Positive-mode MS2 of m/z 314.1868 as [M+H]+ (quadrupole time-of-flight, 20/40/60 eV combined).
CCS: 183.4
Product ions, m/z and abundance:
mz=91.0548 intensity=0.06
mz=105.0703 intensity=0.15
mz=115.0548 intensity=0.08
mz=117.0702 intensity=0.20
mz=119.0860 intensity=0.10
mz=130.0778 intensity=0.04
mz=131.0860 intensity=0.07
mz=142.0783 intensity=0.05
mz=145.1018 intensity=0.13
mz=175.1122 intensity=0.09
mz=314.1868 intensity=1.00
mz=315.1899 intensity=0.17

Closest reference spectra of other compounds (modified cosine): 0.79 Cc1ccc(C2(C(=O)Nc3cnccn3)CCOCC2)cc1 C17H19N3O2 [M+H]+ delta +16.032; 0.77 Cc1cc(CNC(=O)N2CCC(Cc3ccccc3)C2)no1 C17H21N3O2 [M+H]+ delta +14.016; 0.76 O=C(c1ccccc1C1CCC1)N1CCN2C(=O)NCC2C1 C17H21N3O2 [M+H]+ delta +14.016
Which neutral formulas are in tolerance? C12H29Cl2N5 (-1.5 ppm), C18H23N3O2 (+1.6 ppm), C8H21F2N9O2 (+2.9 ppm), C8H24FN9OS (-4.3 ppm), C12H28ClN3O4 (+8.6 ppm); 26 CHNOPSFCl formulas within 10 ppm
Elemental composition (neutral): C18H23N3O2
Label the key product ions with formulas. 145.1018 C11H13+; 117.0702 C9H9+; 105.0703 C8H9+
Does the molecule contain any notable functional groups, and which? amide; benzene ring; pyrazole
What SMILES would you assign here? CCn1cc(NC(=O)C2(c3ccc(C)cc3)CCOCC2)cn1
